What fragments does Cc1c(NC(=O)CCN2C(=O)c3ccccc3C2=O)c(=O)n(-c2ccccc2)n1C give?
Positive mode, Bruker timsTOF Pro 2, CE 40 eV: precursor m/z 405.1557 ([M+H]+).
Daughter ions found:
+++ (over 30%):
160.040 [C9H6NO2+]
++ (5 to 30%):
202.051 [C11H8NO3+]; 240.113 [C14H14N3O+]; 204.114 [C11H14N3O+]; 294.087
+ (up to 5%):
159.092 [C10H11N2+]; 187.087 [C11H11N2O+]; 94.065
